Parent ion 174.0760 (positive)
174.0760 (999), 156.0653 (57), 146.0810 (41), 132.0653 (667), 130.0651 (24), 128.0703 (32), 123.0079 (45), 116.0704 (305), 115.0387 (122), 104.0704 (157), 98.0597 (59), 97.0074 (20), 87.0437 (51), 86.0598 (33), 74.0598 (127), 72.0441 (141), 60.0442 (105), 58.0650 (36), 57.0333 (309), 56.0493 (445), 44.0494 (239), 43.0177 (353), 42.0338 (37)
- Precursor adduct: [M+H]+
- Possible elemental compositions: C7H11NO4 (-0.5 ppm)
- Deduce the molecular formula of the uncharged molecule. C7H11NO4
- Give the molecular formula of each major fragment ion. 132.0653 C5H10NO3+; 56.0493 C3H6N+; 43.0177 C2H3O+
- What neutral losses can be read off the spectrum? C2H2O (ketene) to 132.0653
- Structural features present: carboxylic acid; amide
- Elucidated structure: CC(=O)N1CC(OCC(=O)O)C1
- Compound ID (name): 2-[(1-acetylazetidin-3-yl)oxy]acetic acid
- Instrument: Orbitrap ID-X, MSn scans merged into one pseudo-MS2
- Energy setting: stepped or merged NCE 15/20/30/40/60
